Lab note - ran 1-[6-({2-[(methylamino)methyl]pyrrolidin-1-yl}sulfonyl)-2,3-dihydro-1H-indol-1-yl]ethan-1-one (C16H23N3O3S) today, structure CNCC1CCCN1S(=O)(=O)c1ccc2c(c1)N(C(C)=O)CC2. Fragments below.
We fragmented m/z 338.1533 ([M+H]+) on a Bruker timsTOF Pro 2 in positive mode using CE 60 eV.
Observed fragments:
strong (>30%): 118.066 [C8H8N+]
medium (5-30%): 91.055 [C7H7+] 117.058 [C8H7N+] 160.077 [C10H10NO+]
Ion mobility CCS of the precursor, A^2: 171.3
